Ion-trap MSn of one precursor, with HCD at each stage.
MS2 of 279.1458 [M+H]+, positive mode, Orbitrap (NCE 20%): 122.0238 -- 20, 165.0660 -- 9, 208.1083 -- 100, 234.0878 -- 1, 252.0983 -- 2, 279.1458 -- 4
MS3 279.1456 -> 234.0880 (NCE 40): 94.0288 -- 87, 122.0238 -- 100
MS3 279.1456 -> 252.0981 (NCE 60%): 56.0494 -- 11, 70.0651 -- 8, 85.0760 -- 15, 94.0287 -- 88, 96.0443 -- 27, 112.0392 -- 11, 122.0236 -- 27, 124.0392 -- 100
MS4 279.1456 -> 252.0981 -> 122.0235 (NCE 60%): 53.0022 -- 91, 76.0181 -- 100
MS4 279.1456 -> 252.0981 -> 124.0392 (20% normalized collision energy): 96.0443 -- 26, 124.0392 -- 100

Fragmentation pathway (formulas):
C13H19N4O3+ -(C2H7N)-> C11H12N3O3+
Formula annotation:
C13H18N4O3
Report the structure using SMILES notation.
c1(C(=O)N2CCN(C(=O)NCC)CC2)cncc(O)c1
